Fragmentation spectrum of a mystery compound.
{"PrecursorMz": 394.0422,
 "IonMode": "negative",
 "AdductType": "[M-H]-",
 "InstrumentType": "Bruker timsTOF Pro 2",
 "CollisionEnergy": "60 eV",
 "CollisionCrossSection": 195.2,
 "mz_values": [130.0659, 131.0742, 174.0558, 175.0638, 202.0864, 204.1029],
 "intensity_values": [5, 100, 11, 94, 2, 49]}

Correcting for [M-H]-, the parent compound comes out at 394.0422 + 1.0073 = 395.0495 Da.
Q: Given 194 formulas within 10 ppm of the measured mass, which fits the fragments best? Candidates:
C17H17NO6S2 -0.6 ppm, 100%
C13H13F4N5OS2 -0.7 ppm, 100%
C19H16Cl2FNO3 +0.9 ppm, 100%
C17H18Cl2F3NS +1.4 ppm, 100%
Coverage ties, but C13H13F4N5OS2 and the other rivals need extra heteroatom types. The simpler C17H17NO6S2 is right (-0.6 ppm; RDBE 10).
Going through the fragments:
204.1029 C12H14NO2-, loss of C5H2O4S2
174.0558 C10H8NO2-, loss of C7H8O4S2
131.0742 C9H9N-, loss of C8H7O6S2
130.0659 C9H8N-, loss of C8H8O6S2
Confirmed: CCOC(=O)c1ccc2c(c1)CCCN2S(=O)(=O)c1cc(C(=O)O)cs1 (C17H17NO6S2).
